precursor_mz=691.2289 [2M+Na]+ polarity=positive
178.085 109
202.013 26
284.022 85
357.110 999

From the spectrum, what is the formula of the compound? C16H19ClN4O2. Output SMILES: CCN(CC)C(=O)CCC(=O)Nc1ccc2cc(Cl)cnc2n1. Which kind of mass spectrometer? Bruker timsTOF Pro 2. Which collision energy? 20/40/60 eV combined. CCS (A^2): 257.0.
